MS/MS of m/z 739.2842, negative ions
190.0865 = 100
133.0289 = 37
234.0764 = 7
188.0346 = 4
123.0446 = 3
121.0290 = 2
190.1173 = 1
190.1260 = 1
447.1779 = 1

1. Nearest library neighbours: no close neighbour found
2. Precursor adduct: [M-H]-
3. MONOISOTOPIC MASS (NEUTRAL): 740.2914
4. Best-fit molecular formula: C37H48N4O8S2
5. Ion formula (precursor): C37H47N4O8S2-
6. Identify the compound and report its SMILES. CCCCC1(CCCC)CN(c2ccccc2)c2cc(SC)c(OCC(=O)NC(C(=O)NC(CC)C(=O)O)c3ccc(O)cc3)cc2S(=O)(=O)N1
7. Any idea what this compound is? Odevixibat
8. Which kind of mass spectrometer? Orbitrap ID-X
9. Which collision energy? NCE 30%
